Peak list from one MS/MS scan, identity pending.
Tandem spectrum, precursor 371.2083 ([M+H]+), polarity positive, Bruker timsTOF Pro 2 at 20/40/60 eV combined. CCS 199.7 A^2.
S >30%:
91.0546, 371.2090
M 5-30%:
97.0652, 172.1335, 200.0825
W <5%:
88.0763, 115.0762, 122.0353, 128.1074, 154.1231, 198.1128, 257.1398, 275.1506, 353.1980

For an [M+H]+ ion, the uncharged species has mass 371.2083 - 1.0073 = 370.2010 Da.
Candidate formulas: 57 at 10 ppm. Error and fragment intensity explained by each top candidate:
C20H26N4O3 +1.4 ppm, 100%
C18H31N2O4P -3.0 ppm, 100%
C19H31ClN2O3 -3.5 ppm, 100%
Fragment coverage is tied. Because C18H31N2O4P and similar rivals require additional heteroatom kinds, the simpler C20H26N4O3 is chosen (+1.4 ppm; RDBE 10).
Fragment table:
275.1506 C14H19N4O2+, loss of C6H8O
200.0825 C11H10N3O+, loss of C9H17NO2
172.1335 C9H18NO2+, loss of C11H9N3O
154.1231 C9H16NO+, loss of C11H11N3O2
97.0652 C6H9O+, loss of C14H18N4O2
91.0546 C7H7+, loss of C13H20N4O3; benzyl/tropylium
88.0763 C4H10NO+, loss of C16H17N3O2
Compound: CC1CN(C(=O)Nc2cnn(Cc3ccccc3)c2)CC2(CCOC2C)O1; Formula: C20H26N4O3
